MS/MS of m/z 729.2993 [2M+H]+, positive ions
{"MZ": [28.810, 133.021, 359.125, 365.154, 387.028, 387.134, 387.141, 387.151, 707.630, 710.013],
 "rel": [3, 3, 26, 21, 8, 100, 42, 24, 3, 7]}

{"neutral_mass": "364.1448", "formula": "C19H17FN6O", "instrument": "Bruker timsTOF Pro 2", "collision_energy": "20 eV", "ccs": "243.0"}
